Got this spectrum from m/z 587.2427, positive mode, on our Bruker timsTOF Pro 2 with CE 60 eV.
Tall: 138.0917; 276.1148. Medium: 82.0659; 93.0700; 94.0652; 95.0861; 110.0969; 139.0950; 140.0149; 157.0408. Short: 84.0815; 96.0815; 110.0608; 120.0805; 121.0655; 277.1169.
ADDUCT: [2M+H]+
FORMULA: C14H16FN3O3
PRECURSOR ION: C28H33F2N6O6+
SMILES: Fc1cnc(O)c(C(=O)NC2CCC(=O)NC23CCC3)c1
